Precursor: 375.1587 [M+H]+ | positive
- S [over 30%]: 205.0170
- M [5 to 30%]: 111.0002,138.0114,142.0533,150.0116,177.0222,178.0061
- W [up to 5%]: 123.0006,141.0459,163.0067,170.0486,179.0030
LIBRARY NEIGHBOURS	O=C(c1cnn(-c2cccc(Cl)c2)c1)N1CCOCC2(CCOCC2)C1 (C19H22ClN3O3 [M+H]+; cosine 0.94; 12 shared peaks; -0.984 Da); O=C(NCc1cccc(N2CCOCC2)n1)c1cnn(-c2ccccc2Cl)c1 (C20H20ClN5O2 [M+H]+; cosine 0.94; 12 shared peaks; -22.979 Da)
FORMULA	C19H23ClN4O2
FRAGMENTS	205.0170 C10H6ClN2O+; 177.0222 C9H6ClN2+; 142.0533 C9H6N2+; 111.0002 C6H4Cl+
SMILES	O=C(c1cnn(-c2ccccc2Cl)c1)N1CCC(N2CCOCC2)CC1
INSTRUMENT	Bruker timsTOF Pro 2
COLLISION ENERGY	60 eV
CCS	186.4
